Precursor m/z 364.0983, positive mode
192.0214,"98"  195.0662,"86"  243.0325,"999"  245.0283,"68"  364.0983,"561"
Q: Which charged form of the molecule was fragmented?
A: [M+Na]+
Q: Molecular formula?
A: C19H19NO3S
Q: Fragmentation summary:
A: 245.0283 C13H9O3S+; 243.0325 C11H10NNaO2S+; 195.0662 C11H10NNaO+; 192.0214 C8H9NaO2S+
Q: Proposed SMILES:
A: COc1cccc(CS(=O)Cc2nc(-c3ccccc3)oc2C)c1
Q: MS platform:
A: Bruker timsTOF Pro 2
Q: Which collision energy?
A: 20 eV
Q: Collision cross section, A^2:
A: 180.3
